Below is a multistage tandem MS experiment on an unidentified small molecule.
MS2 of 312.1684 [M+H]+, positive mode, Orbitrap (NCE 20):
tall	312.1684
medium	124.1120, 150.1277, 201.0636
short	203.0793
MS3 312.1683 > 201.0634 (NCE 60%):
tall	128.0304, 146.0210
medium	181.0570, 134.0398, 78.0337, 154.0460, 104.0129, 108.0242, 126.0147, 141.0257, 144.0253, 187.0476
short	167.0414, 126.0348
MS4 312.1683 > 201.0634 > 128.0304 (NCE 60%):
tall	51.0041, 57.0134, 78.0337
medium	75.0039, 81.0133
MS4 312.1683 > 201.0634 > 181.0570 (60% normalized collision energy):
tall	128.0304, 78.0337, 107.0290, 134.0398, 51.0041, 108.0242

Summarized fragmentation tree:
C16H21F3N3+ -(C7H13N)-> C9H8F3N2+ -(C3H4FN)-> C6H4F2N+
C16H21F3N3+ -(C7H13N)-> C9H8F3N2+ -(FH)-> C9H7F2N2+
{"formula": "C16H20F3N3", "smiles": "FC(F)(F)c1cccnc1N1CC(N2CC3CCCC3C2)C1"}
